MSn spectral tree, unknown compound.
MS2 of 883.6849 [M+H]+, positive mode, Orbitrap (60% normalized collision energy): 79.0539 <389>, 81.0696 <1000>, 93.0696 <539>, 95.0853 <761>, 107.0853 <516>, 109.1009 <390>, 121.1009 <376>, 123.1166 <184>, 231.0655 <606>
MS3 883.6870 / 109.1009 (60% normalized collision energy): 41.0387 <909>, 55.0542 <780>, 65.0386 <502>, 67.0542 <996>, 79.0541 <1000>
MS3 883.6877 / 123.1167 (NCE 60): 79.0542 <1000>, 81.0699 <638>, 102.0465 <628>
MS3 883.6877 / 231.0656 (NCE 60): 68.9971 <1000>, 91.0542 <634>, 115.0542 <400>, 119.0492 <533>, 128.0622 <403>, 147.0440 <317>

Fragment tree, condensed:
C51H95O11+, minus C43H82O11 gives C8H13+
C51H95O11+, minus C42H80O11 gives C9H15+
1. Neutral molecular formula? C51H94O11
2. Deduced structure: CC(C)=CCCC(C)(O)CCCC(C)(O)CCCC(C)(O)CCCC(C)(O)CCCC(C)(O)CCCC(C)=CCCC(C)=CCCC(C)=CCOC1OC(CO)C(O)C(O)C1O
